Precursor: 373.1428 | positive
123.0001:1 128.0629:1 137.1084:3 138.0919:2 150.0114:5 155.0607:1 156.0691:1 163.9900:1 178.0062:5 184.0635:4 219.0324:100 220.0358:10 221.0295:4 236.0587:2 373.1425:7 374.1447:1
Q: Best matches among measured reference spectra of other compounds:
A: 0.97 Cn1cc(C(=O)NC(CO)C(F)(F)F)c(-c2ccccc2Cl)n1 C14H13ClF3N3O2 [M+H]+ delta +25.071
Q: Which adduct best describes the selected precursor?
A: [M+H]+
Q: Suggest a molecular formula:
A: C19H21ClN4O2
Q: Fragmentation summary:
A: 219.0324 C11H8ClN2O+, 137.1084 C8H13N2+
Q: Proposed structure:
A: Cn1cc(C(=O)NC2CCC(=O)NC2C2CC2)c(-c2ccccc2Cl)n1
Q: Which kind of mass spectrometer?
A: Bruker timsTOF Pro 2
Q: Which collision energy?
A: stepped 20/40/60 eV
Q: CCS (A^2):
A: 187.6
